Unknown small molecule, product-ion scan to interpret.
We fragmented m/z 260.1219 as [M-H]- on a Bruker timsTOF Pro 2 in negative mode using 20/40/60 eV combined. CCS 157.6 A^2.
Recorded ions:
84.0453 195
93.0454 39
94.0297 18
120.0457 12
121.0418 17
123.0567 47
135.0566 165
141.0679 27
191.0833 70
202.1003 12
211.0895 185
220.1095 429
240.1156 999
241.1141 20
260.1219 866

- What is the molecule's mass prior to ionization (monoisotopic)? 261.1289
- formula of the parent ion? C11H16F2N3O2-
- Which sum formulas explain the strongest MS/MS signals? 240.1156 C11H15FN3O2-, 220.1095 C11H14N3O2-, 211.0895 C10H12FN2O2-, 191.0833 C10H11N2O2-, 135.0566 C7H7N2O-, 123.0567 C6H7N2O-, 93.0454 C5H5N2-, 84.0453 C4H6NO-
- Anyone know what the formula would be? C11H17F2N3O2
- Unsaturation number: 4
- What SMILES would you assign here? O=C(CN1CCCC1=O)NC1CNCCC1(F)F
